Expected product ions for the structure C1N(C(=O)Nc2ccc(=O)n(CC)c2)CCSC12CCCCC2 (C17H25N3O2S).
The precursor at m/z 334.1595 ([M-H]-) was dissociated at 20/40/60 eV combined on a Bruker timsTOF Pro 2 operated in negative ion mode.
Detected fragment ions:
- 108.033,57 (C5H4N2O-)
- 110.098,14 (C7H12N-)
- 135.020,12 (C6H3N2O2-)
- 137.072,63 (C7H9N2O-)
- 163.051,4 (C8H7N2O2-)
- 170.101,100 (C9H16NS-)
- 206.094,21 (C10H12N3O2-)
- 274.157,31 (C15H20N3O2-)
- 334.160,38 (C17H24N3O2S-)
